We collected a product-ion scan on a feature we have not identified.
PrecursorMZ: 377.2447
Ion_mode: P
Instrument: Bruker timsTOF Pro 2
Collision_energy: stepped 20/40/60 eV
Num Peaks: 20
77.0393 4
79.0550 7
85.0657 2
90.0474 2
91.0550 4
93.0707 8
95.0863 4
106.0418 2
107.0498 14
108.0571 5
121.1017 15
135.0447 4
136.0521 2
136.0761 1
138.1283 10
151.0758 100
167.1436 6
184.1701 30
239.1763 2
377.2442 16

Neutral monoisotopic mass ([M+H]+): 377.2447 - 1.0073 = 376.2374 Da
Candidate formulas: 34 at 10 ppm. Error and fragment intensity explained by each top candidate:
C14H32N8O2S +1.4 ppm, 97%
C21H32N2O4 +3.2 ppm, 98%
C15H33N6O3P +6.0 ppm, 97%
C16H30F2N6O2 -6.4 ppm, 97%
C14H29FN8O3 +7.3 ppm, 97%
Record: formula C21H32N2O4; mass accuracy +3.2 ppm; RDBE 7; chosen by fragment support.
The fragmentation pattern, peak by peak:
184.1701 C11H22NO+, loss of C10H11NO3
167.1436 C11H19O+, loss of C10H14N2O3
151.0758 C9H11O2+, loss of C12H22N2O2
138.1283 C9H16N+, loss of C12H17NO4
121.1017 C9H13+, loss of C12H20N2O4
108.0571 C7H8O+, loss of C14H25N2O3
107.0498 C7H7O+, loss of C14H26N2O3; hydroxybenzyl
93.0707 C7H9+, loss of C14H24N2O4
79.0550 C6H7+, loss of C15H26N2O4
Substructures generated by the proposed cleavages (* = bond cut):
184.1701 *NC1CC(OCC)C12CCCCC2
167.1436 *C1CC(OCC)C12CCCCC2
151.0758 *Cc1ccc(OC)c(OC)c1
138.1283 *NC1CC(*)C12CCCCC2
Our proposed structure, CCOC1CC(NC(=O)NCc2ccc(OC)c(OC)c2)C12CCCCC2, matches the formula C21H32N2O4.
